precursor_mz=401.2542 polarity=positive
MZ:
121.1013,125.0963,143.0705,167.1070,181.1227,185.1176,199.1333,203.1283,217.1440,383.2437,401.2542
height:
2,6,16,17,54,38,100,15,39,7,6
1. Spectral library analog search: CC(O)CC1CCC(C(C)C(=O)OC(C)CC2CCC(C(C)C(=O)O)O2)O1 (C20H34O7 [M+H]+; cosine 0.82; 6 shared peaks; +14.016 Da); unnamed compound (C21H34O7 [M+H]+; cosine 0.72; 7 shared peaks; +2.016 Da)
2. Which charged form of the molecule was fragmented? [M+H]+
3. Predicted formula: C21H36O7
4. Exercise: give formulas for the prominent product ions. 383.2437 C21H35O6+, 217.1440 C11H21O4+, 203.1283 C10H19O4+, 199.1333 C11H19O3+, 185.1176 C10H17O3+, 181.1227 C11H17O2+, 167.1070 C10H15O2+, 143.0705 C7H11O3+
5. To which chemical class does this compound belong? Carboxylic acids and derivatives / Dicarboxylic acids and derivatives
6. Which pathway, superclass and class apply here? Polyketides; Polyethers
7. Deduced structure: CCC(O)CC1CCC(C(C)C(=O)OC(C)CC2CCC(C(C)C(=O)O)O2)O1
8. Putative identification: Bonactin
9. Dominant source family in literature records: Streptomycetaceae
10. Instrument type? Orbitrap ID-X
11. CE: NCE 15
